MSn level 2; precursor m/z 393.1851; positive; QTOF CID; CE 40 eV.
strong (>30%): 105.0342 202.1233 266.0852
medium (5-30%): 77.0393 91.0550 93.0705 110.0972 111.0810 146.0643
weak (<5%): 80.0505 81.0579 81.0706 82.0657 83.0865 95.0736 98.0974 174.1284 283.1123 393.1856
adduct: [M+H]+
diagnostic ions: 105.0342 = benzoyl, 77.0393 = phenyl
formula: C20H28N2O4S
groups: amide; sulfonamide; benzene ring
smiles: O=C(NC1CCOC1C1CC1)c1ccc(S(=O)(=O)N2CCCCCC2)cc1
name: 4-(azepane-1-sulfonyl)-N-(2-cyclopropyloxolan-3-yl)benzamide
